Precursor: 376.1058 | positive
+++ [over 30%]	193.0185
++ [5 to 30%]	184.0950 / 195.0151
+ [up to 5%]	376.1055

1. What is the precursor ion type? [M+H]+
2. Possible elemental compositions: C10H18N9O3PS (-1.5 ppm), C14H16F3N5O2S (+2.2 ppm), C11H15ClFN9O3 (+4.0 ppm), C18H18ClF4NO (-7.4 ppm), C10H18F5NO8 (+8.7 ppm); 128 CHNOPSFCl formulas within 10 ppm
3. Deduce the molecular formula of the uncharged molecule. C14H16F3N5O2S
4. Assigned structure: COC1(C(F)(F)F)CCN(C(=O)Nc2c[nH]nc2-c2nccs2)CC1
5. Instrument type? Bruker timsTOF Pro 2
6. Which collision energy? 20 eV
7. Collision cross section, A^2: 181.8
